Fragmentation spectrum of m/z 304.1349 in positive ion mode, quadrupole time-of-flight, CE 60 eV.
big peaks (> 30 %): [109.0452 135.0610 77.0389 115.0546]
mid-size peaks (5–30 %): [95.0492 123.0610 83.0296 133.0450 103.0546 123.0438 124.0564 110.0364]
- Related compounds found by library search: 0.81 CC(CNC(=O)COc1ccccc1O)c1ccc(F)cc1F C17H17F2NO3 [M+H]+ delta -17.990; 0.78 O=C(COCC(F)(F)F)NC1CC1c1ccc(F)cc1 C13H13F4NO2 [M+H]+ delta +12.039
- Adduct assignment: [M+H]+
- Molecular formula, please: C17H18FNO3
- Diagnostic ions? 109.0452 = fluorobenzyl, 77.0389 = phenyl
- Putative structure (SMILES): O=C(COc1ccccc1O)NCCCc1cccc(F)c1
